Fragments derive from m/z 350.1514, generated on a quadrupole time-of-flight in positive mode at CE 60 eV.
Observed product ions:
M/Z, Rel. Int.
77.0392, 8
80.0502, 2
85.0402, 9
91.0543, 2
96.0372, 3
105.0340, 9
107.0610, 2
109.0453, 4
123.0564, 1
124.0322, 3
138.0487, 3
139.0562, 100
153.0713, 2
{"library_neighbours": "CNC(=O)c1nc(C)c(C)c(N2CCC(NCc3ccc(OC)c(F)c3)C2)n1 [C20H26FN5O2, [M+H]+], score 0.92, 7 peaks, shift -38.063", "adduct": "[M+H]+", "neutral_mass": "349.1438", "formula": "C17H20FN3O4", "fragments": "139.0562 C8H8FO+; 109.0453 C7H6F+; 105.0340 C7H5O+; 96.0372 C6H5F+; 85.0402 C3H5N2O+", "rdbe": "9", "smiles": "COc1ccc(CCC(=O)NC2COCC2Oc2cn[nH]c2)cc1F"}
